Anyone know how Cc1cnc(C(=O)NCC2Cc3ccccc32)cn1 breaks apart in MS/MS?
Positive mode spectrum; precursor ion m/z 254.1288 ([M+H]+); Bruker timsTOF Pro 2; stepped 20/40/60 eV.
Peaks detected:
91.054 0.47; 93.045 0.36; 115.055 0.45; 117.070 1.00; 121.040 0.18; 150.067 0.15; 181.078 0.11; 239.106 0.23; 254.130 0.30
